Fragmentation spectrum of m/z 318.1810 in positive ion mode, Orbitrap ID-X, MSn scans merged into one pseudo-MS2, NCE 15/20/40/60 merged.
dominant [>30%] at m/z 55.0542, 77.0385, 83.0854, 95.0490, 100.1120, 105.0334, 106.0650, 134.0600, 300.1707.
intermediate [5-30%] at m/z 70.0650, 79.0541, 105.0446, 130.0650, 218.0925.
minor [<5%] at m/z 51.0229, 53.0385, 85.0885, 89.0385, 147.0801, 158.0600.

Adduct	[M+H]+
Neutral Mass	317.1739
Formula	C17H23N3O3
Groups	alcohol; urea; benzene ring
Smiles	Cc1noc(-c2ccccc2)c1NC(=O)NC(C)(C)C(C)(C)O
